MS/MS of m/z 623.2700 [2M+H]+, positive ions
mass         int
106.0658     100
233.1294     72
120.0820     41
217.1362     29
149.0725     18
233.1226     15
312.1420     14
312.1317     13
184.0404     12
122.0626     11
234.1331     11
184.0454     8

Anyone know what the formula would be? C14H21N3O3S. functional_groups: sulfonamide; urea; benzene ring. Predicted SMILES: c1(S(=O)(=O)NC)ccc(CNC(=O)NCC2CCC2)cc1. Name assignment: 3-(cyclobutylmethyl)-1-{[4-(methylsulfamoyl)phenyl]methyl}urea. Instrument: Bruker timsTOF Pro 2. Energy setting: 60 eV. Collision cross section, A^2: 241.2.
